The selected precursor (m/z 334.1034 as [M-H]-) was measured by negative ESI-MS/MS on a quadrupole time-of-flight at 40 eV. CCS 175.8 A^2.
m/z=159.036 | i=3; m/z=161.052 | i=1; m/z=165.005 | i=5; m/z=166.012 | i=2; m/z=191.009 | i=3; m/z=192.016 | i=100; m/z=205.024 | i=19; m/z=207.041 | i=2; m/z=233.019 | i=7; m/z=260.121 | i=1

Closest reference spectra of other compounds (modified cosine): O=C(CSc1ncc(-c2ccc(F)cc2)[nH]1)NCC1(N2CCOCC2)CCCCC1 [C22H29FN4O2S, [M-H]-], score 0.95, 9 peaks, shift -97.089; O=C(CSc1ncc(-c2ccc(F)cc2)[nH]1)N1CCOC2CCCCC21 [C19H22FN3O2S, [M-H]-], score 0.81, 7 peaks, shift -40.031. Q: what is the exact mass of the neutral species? 335.1104. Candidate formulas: C16H18FN3O2S (+0.9 ppm), C10H23ClFN3O4S (+7.4 ppm), C10H18ClF4N5O (-8.7 ppm); 68 CHNOPSFCl formulas within 10 ppm. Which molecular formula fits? C16H18FN3O2S. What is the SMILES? O=C(CSc1ncc(-c2ccc(F)cc2)[nH]1)NCC1CCCO1.
